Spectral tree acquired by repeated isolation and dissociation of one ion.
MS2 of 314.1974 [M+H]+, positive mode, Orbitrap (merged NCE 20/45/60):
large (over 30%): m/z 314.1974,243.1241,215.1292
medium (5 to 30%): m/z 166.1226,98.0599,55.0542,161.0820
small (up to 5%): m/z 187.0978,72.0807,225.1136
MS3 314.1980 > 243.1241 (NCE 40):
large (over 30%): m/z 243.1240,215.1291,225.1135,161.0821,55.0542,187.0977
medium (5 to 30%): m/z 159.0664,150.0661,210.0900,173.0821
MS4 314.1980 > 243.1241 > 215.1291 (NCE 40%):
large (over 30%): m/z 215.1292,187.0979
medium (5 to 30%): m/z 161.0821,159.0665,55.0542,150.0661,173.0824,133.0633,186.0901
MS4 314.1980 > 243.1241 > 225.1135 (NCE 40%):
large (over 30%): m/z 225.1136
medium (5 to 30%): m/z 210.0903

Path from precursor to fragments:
C17H24N5O+ -(C4H9N)-> C13H15N4O+ -(CO)-> C12H15N4+
C17H24N5O+ -(C4H9N)-> C13H15N4O+ -(H2O)-> C13H13N4+
Identify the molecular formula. C17H23N5O
Library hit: 1-{1-methyl-1H-pyrazolo[3,4-b]pyridin-4-yl}-4-(pyrrolidine-1-carbonyl)piperidine
Compound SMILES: Cn1ncc2c(N3CCC(C(=O)N4CCCC4)CC3)ccnc21
